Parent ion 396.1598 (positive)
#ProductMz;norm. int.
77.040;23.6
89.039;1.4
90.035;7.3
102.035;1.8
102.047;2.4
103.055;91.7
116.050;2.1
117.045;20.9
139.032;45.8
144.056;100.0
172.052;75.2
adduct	[M+H]+
neutral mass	395.1513
formula	C21H22ClN5O
smiles	CC(c1ccccc1Cl)N1CCN(C(=O)c2ccc(-c3ncn[nH]3)cc2)CC1
instrument	Bruker timsTOF Pro 2
collision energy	60 eV
ccs	201.1
